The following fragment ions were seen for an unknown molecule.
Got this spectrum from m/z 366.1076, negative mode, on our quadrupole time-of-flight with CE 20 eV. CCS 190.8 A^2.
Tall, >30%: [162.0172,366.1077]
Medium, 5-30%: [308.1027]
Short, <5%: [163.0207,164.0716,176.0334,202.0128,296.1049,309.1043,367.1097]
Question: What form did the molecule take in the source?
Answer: [M-H]-
Question: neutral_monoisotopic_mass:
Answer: 367.1144
Question: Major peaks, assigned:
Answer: 308.1027 C15H13F3N3O-; 162.0172 C6H3F3NO-
Question: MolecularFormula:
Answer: C17H16F3N3O3
Question: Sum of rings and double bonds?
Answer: 10
Question: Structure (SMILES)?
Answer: CN(C)C(=O)c1ccc(NC(=O)COc2cccc(C(F)(F)F)n2)cc1
